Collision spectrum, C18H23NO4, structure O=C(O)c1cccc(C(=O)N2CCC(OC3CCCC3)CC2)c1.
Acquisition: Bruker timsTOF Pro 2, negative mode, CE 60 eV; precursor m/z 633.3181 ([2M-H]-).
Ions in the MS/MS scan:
#M/Z;relative abundance
98.061;11
120.046;40
176.071;3
186.092;3
204.101;5
272.166;100
316.154;50
CCS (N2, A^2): 260.9
